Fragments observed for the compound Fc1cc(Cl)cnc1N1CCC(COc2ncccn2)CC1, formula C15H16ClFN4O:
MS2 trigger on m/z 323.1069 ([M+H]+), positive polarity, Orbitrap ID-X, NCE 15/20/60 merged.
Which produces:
[69.0698,6] [C5H9+], [81.0698,4] [C6H9+], [147.0120,2] [C5H5ClFN2+], [159.0120,22] [C6H5ClFN2+], [173.0279,7] [C7H7ClFN2+], [185.0278,3] [C8H7ClFN2+], [199.0435,4] [C9H9ClFN2+], [227.0746,100] [C11H13ClFN2+]
